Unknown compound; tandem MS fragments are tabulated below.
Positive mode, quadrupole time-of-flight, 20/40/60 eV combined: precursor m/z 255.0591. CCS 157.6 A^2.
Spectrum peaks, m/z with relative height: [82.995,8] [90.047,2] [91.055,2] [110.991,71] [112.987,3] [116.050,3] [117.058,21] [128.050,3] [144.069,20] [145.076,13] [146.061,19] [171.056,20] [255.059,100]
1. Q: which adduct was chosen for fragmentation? [M+H]+
2. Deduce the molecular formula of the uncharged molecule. C14H10N2OS
3. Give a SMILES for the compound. O=C(Nc1cccc2ncccc12)c1cccs1
